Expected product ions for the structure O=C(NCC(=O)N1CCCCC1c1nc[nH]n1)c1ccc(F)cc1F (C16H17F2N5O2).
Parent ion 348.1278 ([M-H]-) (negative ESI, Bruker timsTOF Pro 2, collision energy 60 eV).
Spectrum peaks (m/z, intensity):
- 151.0988 | 100 C7H11N4-
- 93.0147 | 35 C6H2F-
- 99.0199 | 27 C3H3N2O2-
- 107.0487 | 18 C7H7O-
- 113.0207 | 14 C6H3F2-
- 112.0191 | 11
- 68.0251 | 8 C2H2N3-
- 134.0720 | 7 C7H8N3-
CCS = 176.8
